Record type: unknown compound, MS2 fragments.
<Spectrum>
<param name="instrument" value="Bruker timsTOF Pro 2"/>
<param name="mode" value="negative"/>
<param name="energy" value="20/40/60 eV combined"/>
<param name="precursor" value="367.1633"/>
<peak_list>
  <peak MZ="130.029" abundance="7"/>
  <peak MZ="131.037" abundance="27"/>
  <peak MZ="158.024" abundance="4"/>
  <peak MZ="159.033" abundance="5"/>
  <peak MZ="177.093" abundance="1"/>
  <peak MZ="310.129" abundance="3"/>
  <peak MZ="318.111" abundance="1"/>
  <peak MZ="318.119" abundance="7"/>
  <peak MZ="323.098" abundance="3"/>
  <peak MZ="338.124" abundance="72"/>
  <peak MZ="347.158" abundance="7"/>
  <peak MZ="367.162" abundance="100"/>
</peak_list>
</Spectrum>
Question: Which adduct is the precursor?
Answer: [M-H]-
Question: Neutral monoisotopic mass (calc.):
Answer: 368.1712
Question: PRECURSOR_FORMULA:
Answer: C19H22F3N2O2-
Question: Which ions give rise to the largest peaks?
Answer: 347.158 C19H21F2N2O2-; 338.124 C17H17F3N2O2-; 318.119 C17H16F2N2O2-; 310.129 C16H17F3N2O-; 159.033 C9H5NO2-; 158.024 C9H4NO2-; 131.037 C8H5NO-; 130.029 C8H4NO-
Question: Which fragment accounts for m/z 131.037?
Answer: C8H5NO-
Question: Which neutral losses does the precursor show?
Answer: FH (hydrogen fluoride) to 347.158
Question: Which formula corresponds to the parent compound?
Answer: C19H23F3N2O2
Question: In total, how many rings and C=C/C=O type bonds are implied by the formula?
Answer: 8
Question: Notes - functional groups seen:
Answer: amide, benzene ring, indole, piperidine, trifluoromethyl
Question: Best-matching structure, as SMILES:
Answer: FC(F)(F)C1CCN(C(=O)c2cc3ccc(OCC)cc3[nH]2)CC1(C)C
